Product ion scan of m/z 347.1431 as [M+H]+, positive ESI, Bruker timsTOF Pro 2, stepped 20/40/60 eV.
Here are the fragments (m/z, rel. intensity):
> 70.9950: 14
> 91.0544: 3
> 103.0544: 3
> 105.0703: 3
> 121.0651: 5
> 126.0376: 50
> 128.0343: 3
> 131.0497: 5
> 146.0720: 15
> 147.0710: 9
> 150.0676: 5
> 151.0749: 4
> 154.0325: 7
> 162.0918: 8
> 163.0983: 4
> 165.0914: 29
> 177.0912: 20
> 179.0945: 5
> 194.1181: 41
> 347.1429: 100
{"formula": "C18H22N2O3S", "smiles": "CCc1nc(CC(=O)N2CCc3cc(OC)c(OC)cc3C2)cs1"}
